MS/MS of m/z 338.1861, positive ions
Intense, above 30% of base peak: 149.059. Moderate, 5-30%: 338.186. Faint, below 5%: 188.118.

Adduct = [M+H]+
Neutral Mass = 337.1790
Formula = C20H23N3O2
Smiles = c1ccc(N2CC3CCN(Cc4ccc5c(c4)OCCO5)C3C2)nc1
Name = 2-{1-[(2,3-dihydro-1,4-benzodioxin-6-yl)methyl]-octahydropyrrolo[2,3-c]pyrrol-5-yl}pyridine
Instrument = Orbitrap ID-X
Collision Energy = NCE 30%
